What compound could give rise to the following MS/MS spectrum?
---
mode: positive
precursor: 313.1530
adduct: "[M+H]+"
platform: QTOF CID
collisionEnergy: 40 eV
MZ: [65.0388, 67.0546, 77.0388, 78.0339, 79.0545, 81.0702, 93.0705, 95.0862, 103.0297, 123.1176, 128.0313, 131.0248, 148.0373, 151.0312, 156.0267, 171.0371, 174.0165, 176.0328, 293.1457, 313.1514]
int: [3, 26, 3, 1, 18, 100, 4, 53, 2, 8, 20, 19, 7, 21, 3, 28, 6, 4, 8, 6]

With [M+H]+ as the ion type, we get M = 313.1530 - 1.0073 = 312.1457.
Elemental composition C16H19F3N2O (+2.5 ppm, RDBE 7), picked from 35 formulas within 10 ppm.
Fragment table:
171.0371 C7H5F2N2O+, loss of C9H15F
151.0312 C7H4FN2O+, loss of C9H16F2
131.0248 C7H3N2O+, loss of C9H17F3
95.0862 C7H11+, loss of C9H9F3N2O
81.0702 C6H9+, loss of C10H11F3N2O
79.0545 C6H7+, loss of C10H13F3N2O
67.0546 C5H7+, loss of C11H13F3N2O
All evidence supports C16H19F3N2O with the connectivity O=C(NCCC1CC2CCC1C2)c1cccnc1C(F)(F)F.
Positional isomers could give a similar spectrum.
